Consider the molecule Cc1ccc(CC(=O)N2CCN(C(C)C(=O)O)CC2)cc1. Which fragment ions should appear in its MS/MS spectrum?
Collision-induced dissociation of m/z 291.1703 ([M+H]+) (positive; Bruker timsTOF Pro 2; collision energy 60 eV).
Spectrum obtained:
77.0392 26 C6H5+
79.0548 20 C6H7+
84.0688 8 C4H8N2+
84.0813 14 C5H10N+
103.0549 22 C8H7+
105.0706 100 C8H9+
113.1080 41 C6H13N2+
